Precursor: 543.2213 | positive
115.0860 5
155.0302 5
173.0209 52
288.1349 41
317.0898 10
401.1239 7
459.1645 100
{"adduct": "[M+H]+", "neutral_mass": "542.2141", "formula": "C28H29F3N4O4", "precursor_ion": "C28H30F3N4O4+", "smiles": "C(=O)(Nc1cnc(C)c(-c2cnc(OC3CCOCC3)c(N3CCOCC3)c2)c1)c1cccc(C(F)(F)F)c1", "instrument": "Orbitrap ID-X", "collision_energy": "NCE 60"}
